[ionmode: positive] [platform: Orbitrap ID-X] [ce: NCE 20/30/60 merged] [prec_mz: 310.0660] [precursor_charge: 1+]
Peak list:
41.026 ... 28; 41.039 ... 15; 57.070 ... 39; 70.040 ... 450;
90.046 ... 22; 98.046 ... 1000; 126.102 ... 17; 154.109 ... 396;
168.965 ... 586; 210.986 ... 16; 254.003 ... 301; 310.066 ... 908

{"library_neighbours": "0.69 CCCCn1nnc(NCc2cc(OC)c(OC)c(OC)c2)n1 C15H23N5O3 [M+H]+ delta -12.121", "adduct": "[M+H]+", "formula": "C12H16BrN5", "fragments": "168.965 C7H6Br+; 154.109 C6H12N5+; 98.046 C2H4N5+", "diagnostic_ions": "57.070 = butyl cation", "smiles": "C(CCC)n1nnc(NCc2ccc(Br)cc2)n1", "name": "N-(4-bromobenzyl)-2-butyl-2H-tetrazol-5-amine"}
